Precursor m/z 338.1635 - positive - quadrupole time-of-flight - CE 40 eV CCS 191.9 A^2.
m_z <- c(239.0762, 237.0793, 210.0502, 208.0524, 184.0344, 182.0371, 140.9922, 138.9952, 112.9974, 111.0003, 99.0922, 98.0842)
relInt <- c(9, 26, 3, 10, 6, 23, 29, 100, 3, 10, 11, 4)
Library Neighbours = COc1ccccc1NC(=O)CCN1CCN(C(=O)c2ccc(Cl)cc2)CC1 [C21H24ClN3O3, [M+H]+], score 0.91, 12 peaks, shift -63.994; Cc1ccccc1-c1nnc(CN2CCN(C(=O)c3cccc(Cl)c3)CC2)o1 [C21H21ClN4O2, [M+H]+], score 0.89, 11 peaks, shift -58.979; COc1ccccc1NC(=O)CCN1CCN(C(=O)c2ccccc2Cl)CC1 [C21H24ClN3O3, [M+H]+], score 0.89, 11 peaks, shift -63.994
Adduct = [M+H]+
Formula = C17H24ClN3O2
Precursor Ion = C17H25ClN3O2+
Fragments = 237.0793 C12H14ClN2O+; 182.0371 C9H9ClNO+; 138.9952 C7H4ClO+
Rdbe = 7
Groups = amide, tertiary amine, benzene ring, piperazine, aryl chloride
Smiles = c1cc(Cl)cc(C(=O)N2CCN(CC(=O)NC(C)CC)CC2)c1
